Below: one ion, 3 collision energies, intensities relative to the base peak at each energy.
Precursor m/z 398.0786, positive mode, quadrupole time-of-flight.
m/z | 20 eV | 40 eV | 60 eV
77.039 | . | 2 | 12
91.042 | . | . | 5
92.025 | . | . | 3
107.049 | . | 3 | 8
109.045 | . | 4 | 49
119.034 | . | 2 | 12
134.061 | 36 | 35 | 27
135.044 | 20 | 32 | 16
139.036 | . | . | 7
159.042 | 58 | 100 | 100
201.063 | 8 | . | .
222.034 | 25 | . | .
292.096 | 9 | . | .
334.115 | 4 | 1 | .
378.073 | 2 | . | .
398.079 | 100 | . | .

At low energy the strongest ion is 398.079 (C17H15F3N3O3S+), but at high energy 159.042 (C8H6F3+) outgrows it.
Fragmented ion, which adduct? [M+H]+. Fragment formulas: 159.042 C8H6F3+, 109.045 C7H6F+, 77.039 C6H5+. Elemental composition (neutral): C17H14F3N3O3S. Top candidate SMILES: COc1ccc(-c2nc(S(=O)(=O)Cc3ccc(C(F)(F)F)cc3)n[nH]2)cc1. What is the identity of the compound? 5-(4-methoxyphenyl)-3-{[4-(trifluoromethyl)phenyl]methanesulfonyl}-1H-1,2,4-triazole.
